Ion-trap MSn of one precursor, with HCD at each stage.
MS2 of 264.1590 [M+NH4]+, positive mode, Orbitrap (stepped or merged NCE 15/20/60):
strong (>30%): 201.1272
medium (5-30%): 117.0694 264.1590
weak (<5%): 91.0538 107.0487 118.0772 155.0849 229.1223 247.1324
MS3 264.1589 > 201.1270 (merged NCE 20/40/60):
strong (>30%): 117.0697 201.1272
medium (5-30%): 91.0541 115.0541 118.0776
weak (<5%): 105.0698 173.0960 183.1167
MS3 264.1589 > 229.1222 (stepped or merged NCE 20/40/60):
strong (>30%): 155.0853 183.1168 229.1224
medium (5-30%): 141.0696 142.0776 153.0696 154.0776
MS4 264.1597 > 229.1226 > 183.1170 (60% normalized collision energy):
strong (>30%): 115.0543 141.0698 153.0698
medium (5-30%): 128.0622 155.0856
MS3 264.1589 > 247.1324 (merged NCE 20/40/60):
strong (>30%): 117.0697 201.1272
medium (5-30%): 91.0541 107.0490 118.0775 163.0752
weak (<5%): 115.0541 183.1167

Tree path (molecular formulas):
C15H22NO3+ -(CH5NO2)-> C14H17O+
C15H22NO3+ -(H5NO)-> C15H17O2+ -(CH2O2)-> C14H15+
C15H22NO3+ -(H3N)-> C15H19O3+
Q: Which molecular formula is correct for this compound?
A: C15H18O3
Q: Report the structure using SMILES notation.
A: CC(C(=O)O)c1ccc(CC2CCCC2=O)cc1
Q: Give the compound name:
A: Loxoprofen
